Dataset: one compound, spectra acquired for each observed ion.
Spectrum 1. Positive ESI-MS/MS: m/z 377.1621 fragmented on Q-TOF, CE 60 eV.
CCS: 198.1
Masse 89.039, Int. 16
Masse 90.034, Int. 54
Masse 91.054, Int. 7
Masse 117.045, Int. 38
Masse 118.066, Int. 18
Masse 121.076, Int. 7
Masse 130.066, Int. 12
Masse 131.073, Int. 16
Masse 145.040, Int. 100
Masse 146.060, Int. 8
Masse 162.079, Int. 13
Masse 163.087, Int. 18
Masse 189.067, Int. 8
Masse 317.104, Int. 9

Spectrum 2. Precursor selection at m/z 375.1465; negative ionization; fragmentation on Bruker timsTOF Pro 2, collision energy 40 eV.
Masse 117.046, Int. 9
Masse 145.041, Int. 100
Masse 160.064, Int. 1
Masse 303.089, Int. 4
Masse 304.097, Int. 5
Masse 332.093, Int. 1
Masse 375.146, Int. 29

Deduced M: 376.1548 from 377.1621 as [M+H]+, 376.1538 from 375.1465 as [M-H]-.
Q: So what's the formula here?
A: C21H20N4O3
Q: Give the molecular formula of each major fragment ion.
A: from the [M-H]- precursor, 303.089 C17H11N4O2-; 145.041 C8H5N2O-; 117.046 C7H5N2-
Q: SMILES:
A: CCCN1C(=O)CCc2cc(NC(=O)c3n[nH]c4ccccc4c3=O)ccc21
Q: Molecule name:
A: 4-oxo-N-(2-oxo-1-propyl-1,2,3,4-tetrahydroquinolin-6-yl)-1,4-dihydrocinnoline-3-carboxamide
